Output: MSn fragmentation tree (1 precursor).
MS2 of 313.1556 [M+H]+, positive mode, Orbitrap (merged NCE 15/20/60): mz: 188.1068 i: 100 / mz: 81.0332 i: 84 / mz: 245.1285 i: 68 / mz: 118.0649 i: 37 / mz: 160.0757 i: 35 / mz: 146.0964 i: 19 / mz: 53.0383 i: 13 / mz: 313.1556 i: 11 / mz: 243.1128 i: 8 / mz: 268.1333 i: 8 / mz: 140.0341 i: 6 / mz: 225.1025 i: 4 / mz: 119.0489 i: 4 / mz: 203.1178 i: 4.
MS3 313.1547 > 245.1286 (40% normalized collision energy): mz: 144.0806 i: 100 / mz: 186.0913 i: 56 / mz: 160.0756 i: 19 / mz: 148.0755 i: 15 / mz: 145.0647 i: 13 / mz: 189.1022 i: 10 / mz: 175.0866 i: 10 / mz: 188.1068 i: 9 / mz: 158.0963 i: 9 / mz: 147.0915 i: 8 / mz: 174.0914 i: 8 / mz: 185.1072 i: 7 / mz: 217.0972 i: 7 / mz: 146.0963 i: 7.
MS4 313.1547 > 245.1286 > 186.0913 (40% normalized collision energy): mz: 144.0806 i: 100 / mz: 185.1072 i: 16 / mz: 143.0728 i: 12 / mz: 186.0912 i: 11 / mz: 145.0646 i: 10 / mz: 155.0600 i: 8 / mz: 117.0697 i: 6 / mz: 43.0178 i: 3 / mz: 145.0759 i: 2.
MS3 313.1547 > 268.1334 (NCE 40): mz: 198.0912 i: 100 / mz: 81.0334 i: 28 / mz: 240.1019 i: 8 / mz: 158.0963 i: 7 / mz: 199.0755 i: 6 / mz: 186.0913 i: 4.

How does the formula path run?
C18H21N2O3+ -(C4H4O)-> C14H17N2O2+ -(C2H5NO)-> C12H12NO+
C18H21N2O3+ -(CH3NO)-> C17H18NO2+
formula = C18H20N2O3
smiles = CC(=O)Nc1ccc(C2(C(=O)NCc3ccco3)CCC2)cc1
name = 1-(4-ACETAMIDOPHENYL)-N-[(FURAN-2-YL)METHYL]CYCLOBUTANE-1-CARBOXAMIDE
